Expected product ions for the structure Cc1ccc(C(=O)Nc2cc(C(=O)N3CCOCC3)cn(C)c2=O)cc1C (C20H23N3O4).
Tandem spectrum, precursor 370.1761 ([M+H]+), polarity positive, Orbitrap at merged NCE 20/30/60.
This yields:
#ProductMz|Rel. Int.
79.0538|3
105.0695|17
123.0800|7
133.0642|100
352.1643|4
370.1751|7
